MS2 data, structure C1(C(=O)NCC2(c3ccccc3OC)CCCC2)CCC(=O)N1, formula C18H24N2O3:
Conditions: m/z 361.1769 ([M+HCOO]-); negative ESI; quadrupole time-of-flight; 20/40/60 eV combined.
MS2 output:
{"mz_values": [82.031, 172.113, 283.146, 315.171], "intensity_values": [3, 36, 17, 100]}
